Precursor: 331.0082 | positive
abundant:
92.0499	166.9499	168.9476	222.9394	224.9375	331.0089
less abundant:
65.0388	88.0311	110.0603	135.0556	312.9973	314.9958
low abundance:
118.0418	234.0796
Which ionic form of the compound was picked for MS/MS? [M+H]+
Molecular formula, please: C15H11BrN2O2
Which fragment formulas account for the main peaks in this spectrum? 312.9973 C15H10BrN2O+; 222.9394 C9H4BrO2+; 166.9499 C7H4Br+; 135.0556 C7H7N2O+; 92.0499 C6H6N+
What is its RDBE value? 11
Which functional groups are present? amide; benzene ring; pyridine; furan; aryl bromide
Suggested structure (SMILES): Cc1cccc(NC(=O)c2cc3cc(Br)ccc3o2)n1
Instrument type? Bruker timsTOF Pro 2
CE: 20/40/60 eV combined
Collision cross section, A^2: 168.7
